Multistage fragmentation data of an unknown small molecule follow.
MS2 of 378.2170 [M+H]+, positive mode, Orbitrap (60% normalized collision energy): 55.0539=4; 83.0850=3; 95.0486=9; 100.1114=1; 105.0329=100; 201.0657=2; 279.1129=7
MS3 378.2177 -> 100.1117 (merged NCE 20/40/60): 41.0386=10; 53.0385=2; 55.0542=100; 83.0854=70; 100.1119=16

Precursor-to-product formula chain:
C23H28N3O2+ -(C17H14N2O2)-> C6H14N+
Formula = C23H27N3O2
Smiles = O=C(Nc1ccc2c(c1)CN(C(=O)c1ccccc1)CC2)NC1CCCCC1
